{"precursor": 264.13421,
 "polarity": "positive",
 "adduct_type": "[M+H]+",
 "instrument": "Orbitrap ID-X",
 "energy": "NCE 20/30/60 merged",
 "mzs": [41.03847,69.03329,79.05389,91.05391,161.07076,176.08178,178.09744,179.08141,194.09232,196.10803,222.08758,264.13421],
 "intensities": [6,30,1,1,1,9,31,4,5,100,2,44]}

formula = C13H17N3O3
smiles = O=C(O)c1cc(C2CCN(C(=O)C3CC3)CC2)[nH]n1
